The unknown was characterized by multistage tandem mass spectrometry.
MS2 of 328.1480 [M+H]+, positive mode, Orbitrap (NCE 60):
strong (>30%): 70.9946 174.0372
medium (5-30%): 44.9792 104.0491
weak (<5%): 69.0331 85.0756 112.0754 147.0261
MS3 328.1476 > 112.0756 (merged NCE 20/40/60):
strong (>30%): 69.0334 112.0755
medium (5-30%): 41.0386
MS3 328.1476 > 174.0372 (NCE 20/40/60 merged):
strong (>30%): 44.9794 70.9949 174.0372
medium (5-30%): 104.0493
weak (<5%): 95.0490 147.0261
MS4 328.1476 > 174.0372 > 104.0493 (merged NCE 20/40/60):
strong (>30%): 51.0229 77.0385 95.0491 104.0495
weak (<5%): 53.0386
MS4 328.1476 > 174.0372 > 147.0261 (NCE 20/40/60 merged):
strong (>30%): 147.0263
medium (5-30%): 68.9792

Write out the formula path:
C18H22N3OS+ -(C12H12N2S)-> C6H10NO+
C18H22N3OS+ -(C8H14N2O)-> C10H8NS+ -(C3H2S)-> C7H6N+
C18H22N3OS+ -(C8H14N2O)-> C10H8NS+ -(CHN)-> C9H7S+
What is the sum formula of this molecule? C18H21N3OS. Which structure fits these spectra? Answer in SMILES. C(=O)(C1CC1)N1CCN(Cc2csc(-c3ccccc3)n2)CC1.
